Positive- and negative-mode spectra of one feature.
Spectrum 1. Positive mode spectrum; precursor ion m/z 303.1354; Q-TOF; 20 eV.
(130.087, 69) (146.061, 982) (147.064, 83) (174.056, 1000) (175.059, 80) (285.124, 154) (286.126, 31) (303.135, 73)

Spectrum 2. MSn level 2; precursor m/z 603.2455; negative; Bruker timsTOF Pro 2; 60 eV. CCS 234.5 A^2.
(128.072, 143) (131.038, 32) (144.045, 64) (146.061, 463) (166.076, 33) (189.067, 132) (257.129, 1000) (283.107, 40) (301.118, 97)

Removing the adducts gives 302.1281 from 303.1354 as [M+H]+; 302.1264 from 603.2455 as [2M-H]-.
What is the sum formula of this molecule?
C16H18N2O4
Note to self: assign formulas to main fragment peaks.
from the [M+H]+ precursor, 285.124 C16H17N2O3+, 174.056 C10H8NO2+, 146.061 C9H8NO+, 130.087 C6H12NO2+
Top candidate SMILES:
O=C(O)CC1CCCN1C(=O)CN1Cc2ccccc2C1=O
